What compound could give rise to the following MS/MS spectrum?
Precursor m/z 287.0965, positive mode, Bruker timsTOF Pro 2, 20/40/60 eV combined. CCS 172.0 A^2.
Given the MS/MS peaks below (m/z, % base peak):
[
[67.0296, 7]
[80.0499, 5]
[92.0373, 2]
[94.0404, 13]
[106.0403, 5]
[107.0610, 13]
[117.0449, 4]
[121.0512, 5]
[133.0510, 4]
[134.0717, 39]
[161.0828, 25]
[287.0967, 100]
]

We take [M+H]+, so the intact neutral weighs 287.0965 - 1.0073 = 286.0892 Da.
Taking C14H14N4OS from the 39 candidates at 10 ppm (+1.4 ppm error, RDBE 10).
With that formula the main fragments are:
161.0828 C8H9N4+, loss of C6H6OS
134.0717 C7H8N3+, loss of C7H7NOS
106.0403 C5H4N3+, loss of C9H11NOS
94.0404 C4H4N3+, loss of C10H11NOS
80.0499 C5H6N+, loss of C9H9N3OS
Explained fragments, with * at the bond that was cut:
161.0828 *C(C)CN(*)c1cc(C#N)ncn1
106.0403 *c1cc(C#N)ncn1
The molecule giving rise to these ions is CC1CN(c2cc(C#N)ncn2)CC(c2ccsc2)O1 (C14H14N4OS).
